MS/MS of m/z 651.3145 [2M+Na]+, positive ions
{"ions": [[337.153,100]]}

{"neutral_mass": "314.1630", "formula": "C18H22N2O3", "rdbe": "9", "instrument": "Bruker timsTOF Pro 2", "collision_energy": "40 eV", "ccs": "246.1"}
